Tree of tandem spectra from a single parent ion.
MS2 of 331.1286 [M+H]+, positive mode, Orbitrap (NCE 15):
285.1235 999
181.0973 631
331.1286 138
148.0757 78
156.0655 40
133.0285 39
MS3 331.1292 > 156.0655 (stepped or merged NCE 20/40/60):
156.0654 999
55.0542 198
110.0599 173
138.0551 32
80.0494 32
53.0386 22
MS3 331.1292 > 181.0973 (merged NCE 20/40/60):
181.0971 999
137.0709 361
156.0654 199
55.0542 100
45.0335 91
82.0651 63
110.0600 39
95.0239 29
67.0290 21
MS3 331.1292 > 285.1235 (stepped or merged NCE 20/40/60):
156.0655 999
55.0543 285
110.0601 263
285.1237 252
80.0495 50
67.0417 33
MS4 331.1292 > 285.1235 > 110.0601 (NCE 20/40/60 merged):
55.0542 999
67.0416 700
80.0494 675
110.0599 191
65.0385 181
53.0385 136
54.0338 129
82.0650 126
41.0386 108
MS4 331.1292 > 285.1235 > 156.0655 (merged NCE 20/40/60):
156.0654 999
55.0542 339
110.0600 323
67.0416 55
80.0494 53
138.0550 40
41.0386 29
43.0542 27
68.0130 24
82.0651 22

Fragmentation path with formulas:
C17H19N2O5+ -(C8H6O3)-> C9H13N2O2+
C17H19N2O5+ -(CH2O2)-> C16H17N2O3+ -(C10H9NO2)-> C6H8NO+
Question: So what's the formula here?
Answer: C17H18N2O5
Question: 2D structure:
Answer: CCCc1nc(C(=O)N2CCOc3ccccc3C2C(=O)O)co1
